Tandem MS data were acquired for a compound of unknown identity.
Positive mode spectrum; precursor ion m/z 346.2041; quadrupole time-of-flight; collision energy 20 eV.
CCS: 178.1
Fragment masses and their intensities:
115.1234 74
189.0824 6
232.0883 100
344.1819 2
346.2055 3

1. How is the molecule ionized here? [M+H]+
2. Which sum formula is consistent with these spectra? C18H24FN5O
3. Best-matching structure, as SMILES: CN1CCCN(C(=O)NC(c2cccc(F)c2)c2nccn2C)CC1
